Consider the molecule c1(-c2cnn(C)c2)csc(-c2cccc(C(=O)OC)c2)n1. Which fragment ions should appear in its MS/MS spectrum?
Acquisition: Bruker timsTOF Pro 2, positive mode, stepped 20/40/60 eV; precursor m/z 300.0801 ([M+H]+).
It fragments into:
Minor [<5%]	95.0613 98.0066 106.0530 112.0224 124.0096 139.0331 232.0433 240.0596 [C13H10N3S+]
Moderate [5-30%]	162.0555 179.0166
Major [>30%]	300.0811 [C15H14N3O2S+]
Ion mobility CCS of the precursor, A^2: 172.4
